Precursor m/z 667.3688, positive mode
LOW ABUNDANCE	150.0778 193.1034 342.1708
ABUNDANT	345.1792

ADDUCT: [2M+Na]+
FORMULA: C17H26N2O4
RDBE: 6
SMILES: CCC(C)Oc1cc(C(=O)N2CCOCC2CCOC)ccn1
NAME: 4-[2-(butan-2-yloxy)pyridine-4-carbonyl]-3-(2-methoxyethyl)morpholine
INSTRUMENT: Bruker timsTOF Pro 2
COLLISION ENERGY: 40 eV
CCS: 262.3
